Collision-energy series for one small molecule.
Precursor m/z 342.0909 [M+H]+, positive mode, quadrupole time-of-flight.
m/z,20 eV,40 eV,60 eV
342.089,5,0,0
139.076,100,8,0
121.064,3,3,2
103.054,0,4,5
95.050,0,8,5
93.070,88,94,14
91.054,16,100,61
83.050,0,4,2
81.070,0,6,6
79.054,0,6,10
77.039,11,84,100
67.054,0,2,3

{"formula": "C16H17ClFNO4", "smiles": "O=C(O)C(NC(=O)C1CC12CCOCC2)c1ccc(Cl)c(F)c1"}
